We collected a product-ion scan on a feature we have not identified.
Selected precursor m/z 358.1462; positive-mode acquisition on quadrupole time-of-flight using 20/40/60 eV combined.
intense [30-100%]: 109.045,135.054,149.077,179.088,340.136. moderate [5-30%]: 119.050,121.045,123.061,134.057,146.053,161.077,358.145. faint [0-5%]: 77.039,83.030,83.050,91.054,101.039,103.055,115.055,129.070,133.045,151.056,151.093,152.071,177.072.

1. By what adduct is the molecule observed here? [M+H]+
2. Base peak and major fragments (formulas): 340.136 C20H19FNO3+, 179.088 C11H12FO+, 161.077 C11H10F+, 149.077 C10H10F+, 146.053 C10H7F+, 123.061 C8H8F+, 121.045 C8H6F+, 109.045 C7H6F+
3. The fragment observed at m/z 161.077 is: C11H10F+
4. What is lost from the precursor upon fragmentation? H2O (water) to 340.136
5. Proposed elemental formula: C20H20FNO4
6. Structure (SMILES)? c1(CNC(=O)C2(c3cccc(F)c3)CCOCC2)cccc(C(=O)O)c1
